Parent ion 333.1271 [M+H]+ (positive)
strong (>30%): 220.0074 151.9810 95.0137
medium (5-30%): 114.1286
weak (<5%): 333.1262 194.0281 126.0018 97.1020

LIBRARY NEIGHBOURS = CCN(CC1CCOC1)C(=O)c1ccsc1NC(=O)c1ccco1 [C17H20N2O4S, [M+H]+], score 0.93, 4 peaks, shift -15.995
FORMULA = C17H20N2O3S
FRAGMENTS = 220.0074 C10H6NO3S+, 151.9810 C6H2NO2S+, 114.1286 C7H16N+, 97.1020 C7H13+, 95.0137 C5H3O2+
SMILES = CC1CCC(NC(=O)c2sccc2NC(=O)c2ccoc2)CC1
INSTRUMENT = Bruker timsTOF Pro 2
COLLISION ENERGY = 20/40/60 eV combined
CCS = 181.8
